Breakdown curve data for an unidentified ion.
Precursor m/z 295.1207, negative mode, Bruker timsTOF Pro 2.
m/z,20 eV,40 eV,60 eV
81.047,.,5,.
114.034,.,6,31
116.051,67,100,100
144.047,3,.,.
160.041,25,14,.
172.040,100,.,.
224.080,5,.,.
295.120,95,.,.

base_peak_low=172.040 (C10H6NO2-); base_peak_high=116.051 (C8H6N-)
Question: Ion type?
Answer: [M-H]-
Question: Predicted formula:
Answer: C16H16N4O2
Question: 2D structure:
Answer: C1CC1n1c(C)nnc1COC(=O)c1cccc2cc[nH]c12
Question: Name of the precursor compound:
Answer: (4-cyclopropyl-5-methyl-4H-1,2,4-triazol-3-yl)methyl 1H-indole-7-carboxylate
